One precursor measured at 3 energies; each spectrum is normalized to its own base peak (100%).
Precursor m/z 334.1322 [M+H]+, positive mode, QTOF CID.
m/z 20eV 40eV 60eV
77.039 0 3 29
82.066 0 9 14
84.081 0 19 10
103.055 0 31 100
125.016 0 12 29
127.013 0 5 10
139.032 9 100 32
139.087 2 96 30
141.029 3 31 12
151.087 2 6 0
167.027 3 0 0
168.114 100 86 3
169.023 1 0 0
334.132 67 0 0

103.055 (C8H7+) becomes the base peak at high energy, while 168.114 (C8H14N3O+) holds that role at low energy.
fragments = 168.114 C8H14N3O+, 139.087 C7H11N2O+, 139.032 C8H8Cl+, 125.016 C7H6Cl+, 103.055 C8H7+, 84.081 C5H10N+, 82.066 C5H8N+, 77.039 C6H5+
formula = C17H20ClN3O2
smiles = Cc1noc(C2CCCN(C(=O)CCc3ccccc3Cl)C2)n1
